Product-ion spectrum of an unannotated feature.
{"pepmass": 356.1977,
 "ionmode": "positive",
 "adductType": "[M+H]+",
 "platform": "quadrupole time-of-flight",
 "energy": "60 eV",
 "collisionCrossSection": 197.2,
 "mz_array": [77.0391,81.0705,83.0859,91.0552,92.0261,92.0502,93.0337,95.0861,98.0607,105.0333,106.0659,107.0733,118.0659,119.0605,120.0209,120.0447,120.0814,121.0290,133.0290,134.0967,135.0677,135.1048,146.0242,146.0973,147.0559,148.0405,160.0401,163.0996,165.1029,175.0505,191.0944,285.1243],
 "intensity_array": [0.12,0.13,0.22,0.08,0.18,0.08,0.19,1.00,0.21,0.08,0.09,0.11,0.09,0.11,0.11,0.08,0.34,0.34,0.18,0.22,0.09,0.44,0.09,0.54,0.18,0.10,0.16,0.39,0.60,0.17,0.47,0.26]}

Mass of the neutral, [M+H]+ basis: 356.1977 - 1.0073 = 355.1904 Da
Candidates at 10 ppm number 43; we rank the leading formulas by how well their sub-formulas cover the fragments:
C13H25N9OS +0.4 ppm, 100%
C20H25N3O3 +2.3 ppm, 100%
C15H26ClN7O +4.8 ppm, 100%
C14H26N7O2P +5.2 ppm, 100%
Equal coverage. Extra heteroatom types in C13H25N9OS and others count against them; C20H25N3O3 stands (+2.3 ppm, RDBE 10).
Taking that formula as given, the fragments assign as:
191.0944 C11H13NO2+, loss of C9H13N2O
165.1029 C9H13N2O+, loss of C11H13NO2
163.0996 C10H13NO+, loss of C10H13N2O2
146.0973 C10H12N+, loss of C10H14N2O3
135.1048 C9H13N+, loss of C11H13N2O3
121.0290 C7H5O2+, loss of C13H21N3O
120.0814 C8H10N+, loss of C12H16N2O3
Cleavage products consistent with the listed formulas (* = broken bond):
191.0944 *Oc1ccc(C(=O)N2CCCC2)cc1
165.1029 *Cc1noc(C2CCCCC2)n1
121.0290 *Oc1ccc(C(*)=O)cc1
The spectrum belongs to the C20H25N3O3 compound O=C(c1ccc(OCc2noc(C3CCCCC3)n2)cc1)N1CCCC1.
